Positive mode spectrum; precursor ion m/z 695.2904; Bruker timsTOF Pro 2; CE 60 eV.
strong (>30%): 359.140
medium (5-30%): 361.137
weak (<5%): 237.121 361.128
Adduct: [2M+Na]+. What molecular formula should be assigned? C17H24N2O3S. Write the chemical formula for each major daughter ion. 359.140 C17H24N2NaO3S+. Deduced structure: C12(C)CCCCC1N(C(=O)CN(C)S(C)(=O)=O)c1ccccc12.
